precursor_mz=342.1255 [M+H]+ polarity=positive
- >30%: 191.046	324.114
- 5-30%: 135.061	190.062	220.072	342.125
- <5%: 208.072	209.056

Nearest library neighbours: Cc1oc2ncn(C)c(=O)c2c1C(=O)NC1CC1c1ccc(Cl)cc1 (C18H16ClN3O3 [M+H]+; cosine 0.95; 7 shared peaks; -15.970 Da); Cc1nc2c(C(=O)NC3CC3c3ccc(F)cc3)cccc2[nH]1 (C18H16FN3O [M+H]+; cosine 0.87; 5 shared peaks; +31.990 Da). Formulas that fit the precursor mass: C13H19F4N3OS (-0.8 ppm), C18H16FN3O3 (+1.9 ppm), C10H17F6N3O3 (+2.4 ppm), C11H21FN3O6P (+8.9 ppm); 65 CHNOPSFCl formulas within 10 ppm. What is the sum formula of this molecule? C18H16FN3O3. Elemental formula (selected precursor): C18H17FN3O3+. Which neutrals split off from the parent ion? H2O (water) to 324.114. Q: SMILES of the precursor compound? Cc1oc2ncn(C)c(=O)c2c1C(=O)NC1CC1c1ccc(F)cc1. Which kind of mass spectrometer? Bruker timsTOF Pro 2. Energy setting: 20 eV. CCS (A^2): 182.3.
